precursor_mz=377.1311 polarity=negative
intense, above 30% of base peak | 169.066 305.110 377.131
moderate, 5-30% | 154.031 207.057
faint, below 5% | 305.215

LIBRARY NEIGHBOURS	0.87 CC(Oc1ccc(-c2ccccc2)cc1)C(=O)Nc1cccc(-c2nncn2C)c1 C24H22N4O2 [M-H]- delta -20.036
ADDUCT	[M-H]-
FORMULA	C22H19FN2O3
FRAGMENTS	207.057 C10H8FN2O2-; 169.066 C12H9O-
SMILES	CC(Oc1ccc(-c2ccccc2)cc1)C(=O)Nc1ccc(F)c(C(N)=O)c1
INSTRUMENT	Bruker timsTOF Pro 2
COLLISION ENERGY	20 eV
CCS	200.9
